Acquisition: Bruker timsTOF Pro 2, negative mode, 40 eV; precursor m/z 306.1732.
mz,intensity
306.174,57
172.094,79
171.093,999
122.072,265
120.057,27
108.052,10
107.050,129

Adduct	[M-H]-
Formula	C18H21N5
Smiles	Cc1nc2ccccc2c(N2CCC(c3nnc[nH]3)CC2)c1C
